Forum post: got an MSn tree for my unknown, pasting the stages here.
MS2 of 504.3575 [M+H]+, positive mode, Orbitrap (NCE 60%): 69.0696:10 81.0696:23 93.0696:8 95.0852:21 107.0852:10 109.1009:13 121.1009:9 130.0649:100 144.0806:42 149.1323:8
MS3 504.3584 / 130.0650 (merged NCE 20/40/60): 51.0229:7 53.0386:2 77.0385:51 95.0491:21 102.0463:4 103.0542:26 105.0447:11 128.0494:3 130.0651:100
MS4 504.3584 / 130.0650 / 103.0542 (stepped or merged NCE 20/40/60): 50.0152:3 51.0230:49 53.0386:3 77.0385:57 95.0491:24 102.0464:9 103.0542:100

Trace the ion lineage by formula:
C32H46N3O2+, minus C23H38N2O2 gives C9H8N+, minus CHN gives C8H7+
Which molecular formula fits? C32H45N3O2. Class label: Organoheterocyclic compounds > Indoles and derivatives > Pyrroloindoles. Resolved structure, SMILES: CC(C)CC1NC(=O)C2CC34CC5C6(C)CCCC(C)(C)C6CCC5(C)N(c5ccccc53)C4N2C1=O.
